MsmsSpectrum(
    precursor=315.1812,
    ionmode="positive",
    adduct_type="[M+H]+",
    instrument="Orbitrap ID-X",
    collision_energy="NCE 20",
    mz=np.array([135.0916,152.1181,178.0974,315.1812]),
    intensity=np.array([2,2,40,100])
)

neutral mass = 314.1743
precursor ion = C17H23N4O2+
fragments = 178.0974 C9H12N3O+
formula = C17H22N4O2
rdbe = 9
groups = urea; benzene ring; pyrazole
name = N-(4-ethoxyphenyl)-3-[(4-methyl-1H-pyrazol-1-yl)methyl]azetidine-1-carboxamide
smiles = CCOc1ccc(NC(=O)N2CC(Cn3cc(C)cn3)C2)cc1
